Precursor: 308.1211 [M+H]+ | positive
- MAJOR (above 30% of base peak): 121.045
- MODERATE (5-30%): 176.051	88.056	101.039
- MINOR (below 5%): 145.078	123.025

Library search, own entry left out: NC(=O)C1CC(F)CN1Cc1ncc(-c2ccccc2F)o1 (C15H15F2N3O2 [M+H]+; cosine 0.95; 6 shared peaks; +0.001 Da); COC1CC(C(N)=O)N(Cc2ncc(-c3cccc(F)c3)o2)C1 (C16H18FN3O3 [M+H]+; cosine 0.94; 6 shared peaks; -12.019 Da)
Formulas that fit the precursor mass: C15H15F2N3O2 (+1.9 ppm), C15H18FN3OS (-5.3 ppm), C11H21ClF3NO3 (-7.8 ppm), C8H20F3N5S2 (+8.5 ppm), C8H20F2N3O5P (+9.6 ppm); 39 CHNOPSFCl formulas within 10 ppm
Neutral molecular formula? C15H15F2N3O2
MS2 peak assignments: 145.078 C6H10FN2O+, 88.056 C4H7FN+
Q: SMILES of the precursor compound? c1(CN2CC(F)CC2C(N)=O)ncc(-c2cccc(F)c2)o1
Instrument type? Bruker timsTOF Pro 2
Which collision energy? 40 eV
Collision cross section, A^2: 170.5
